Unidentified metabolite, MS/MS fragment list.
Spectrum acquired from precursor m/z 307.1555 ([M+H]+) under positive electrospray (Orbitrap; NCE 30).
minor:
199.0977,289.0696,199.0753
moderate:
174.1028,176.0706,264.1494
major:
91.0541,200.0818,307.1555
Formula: C18H18N4O
Smiles: CCc1c(C(=O)NCc2ccccc2)cnn1-c1ccccn1
